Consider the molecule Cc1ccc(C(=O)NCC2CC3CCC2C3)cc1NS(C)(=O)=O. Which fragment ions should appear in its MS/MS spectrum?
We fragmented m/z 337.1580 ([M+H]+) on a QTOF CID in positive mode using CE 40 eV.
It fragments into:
67.055:8[C5H7+] 77.039:3[C6H5+] 79.054:3[C6H7+] 81.070:10[C6H9+] 105.058:19[C7H7N+] 106.066:87[C7H8N+] 107.073:42[C7H9N+] 109.102:58[C8H13+] 121.077:5[C7H9N2+] 122.061:4[C7H8NO+] 123.068:3[C7H9NO+] 133.053:27[C8H7NO+] 149.072:35[C8H9N2O+] 150.080:37[C8H10N2O+] 186.059:7[C8H12NO2S+] 211.054:3 212.039:100[C9H10NO3S+] 229.065:78 258.173:76[C16H22N2O+] 337.159:25[C17H25N2O3S+]
